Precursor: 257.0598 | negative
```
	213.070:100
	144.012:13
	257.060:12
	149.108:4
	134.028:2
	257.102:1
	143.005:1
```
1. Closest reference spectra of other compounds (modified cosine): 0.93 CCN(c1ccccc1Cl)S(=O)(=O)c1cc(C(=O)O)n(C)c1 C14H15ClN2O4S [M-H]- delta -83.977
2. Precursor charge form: [M-H]-
3. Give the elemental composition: C10H14N2O4S
4. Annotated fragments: 213.070 C9H13N2O2S-, 144.012 C5H6NO2S-
5. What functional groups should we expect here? carboxylic acid; sulfonamide; pyrrolidine
6. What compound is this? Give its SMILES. c1(C(=O)O)cc(S(=O)(=O)N2CCCC2)cn1C
7. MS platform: Orbitrap ID-X
8. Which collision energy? NCE 20%
